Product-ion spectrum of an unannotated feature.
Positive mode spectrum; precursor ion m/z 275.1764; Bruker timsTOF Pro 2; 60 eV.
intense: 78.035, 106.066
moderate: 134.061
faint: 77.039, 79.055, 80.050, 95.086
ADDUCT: [M+H]+
FORMULA: C16H22N2O2
SMILES: O=C(CCc1ccccn1)NCC12CCCC1OCC2
